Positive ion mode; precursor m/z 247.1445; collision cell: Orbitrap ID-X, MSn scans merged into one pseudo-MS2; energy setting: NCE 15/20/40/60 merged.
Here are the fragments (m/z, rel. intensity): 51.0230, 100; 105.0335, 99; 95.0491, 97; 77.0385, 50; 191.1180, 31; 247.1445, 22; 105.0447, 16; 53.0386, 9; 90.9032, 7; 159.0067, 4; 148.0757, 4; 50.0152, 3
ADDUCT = [M+H]+
FORMULA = C14H18N2O2
SMILES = CCC(=O)N1CCN(C(=O)c2ccccc2)CC1
NAME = Sunifiram
